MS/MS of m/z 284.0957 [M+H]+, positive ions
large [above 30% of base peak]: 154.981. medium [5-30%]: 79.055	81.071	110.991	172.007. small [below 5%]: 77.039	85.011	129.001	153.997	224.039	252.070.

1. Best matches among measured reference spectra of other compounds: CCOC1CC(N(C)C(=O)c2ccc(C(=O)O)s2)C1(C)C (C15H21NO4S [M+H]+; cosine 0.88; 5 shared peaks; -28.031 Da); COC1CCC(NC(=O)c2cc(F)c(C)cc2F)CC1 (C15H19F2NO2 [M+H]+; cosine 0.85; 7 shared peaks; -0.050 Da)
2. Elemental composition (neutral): C13H17NO4S
3. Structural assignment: c1cc(C(=O)NC2(CCOC)CCC2)sc1C(=O)O
4. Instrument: Bruker timsTOF Pro 2
5. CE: 40 eV
6. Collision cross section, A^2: 164.1
